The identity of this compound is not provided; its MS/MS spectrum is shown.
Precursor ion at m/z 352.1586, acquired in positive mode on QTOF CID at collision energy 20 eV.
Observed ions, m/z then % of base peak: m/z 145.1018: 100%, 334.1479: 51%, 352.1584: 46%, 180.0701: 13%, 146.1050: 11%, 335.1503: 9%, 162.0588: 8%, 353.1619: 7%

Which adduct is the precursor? [M+H]+. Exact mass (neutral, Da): 351.1504. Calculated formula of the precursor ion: C18H26NO4S+. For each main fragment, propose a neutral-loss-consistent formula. 334.1479 C18H24NO3S+; 180.0701 C6H14NO3S+; 162.0588 C6H12NO2S+; 145.1018 C11H13+. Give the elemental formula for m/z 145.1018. C11H13+. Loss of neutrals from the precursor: H2O (water) to 334.1479. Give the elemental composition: C18H25NO4S. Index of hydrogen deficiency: 7. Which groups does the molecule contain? amide; sulfone; alcohol; benzene ring. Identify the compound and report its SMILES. OC1(CNC(=O)C2(C)CCc3ccccc3C2)CCS(=O)(=O)CC1.
